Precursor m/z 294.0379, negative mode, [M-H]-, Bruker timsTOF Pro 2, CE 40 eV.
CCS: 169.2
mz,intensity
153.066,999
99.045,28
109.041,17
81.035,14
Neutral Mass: 295.0449
Candidate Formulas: C12H13N3O2S2 (+0.9 ppm), C8H13ClF3NO5 (+5.9 ppm), C6H9F4N3O6 (+8.2 ppm), C11H12ClF2NO4 (+9.8 ppm); 59 CHNOPSFCl formulas within 10 ppm
Formula: C12H13N3O2S2
Precursor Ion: C12H12N3O2S2-
Groups: amide; thiophene
Smiles: CC1CC(C(=O)Nc2nc(-c3ccsc3)ns2)CO1
Name: 5-methyl-N-[3-(thiophen-3-yl)-1,2,4-thiadiazol-5-yl]oxolane-3-carboxamide
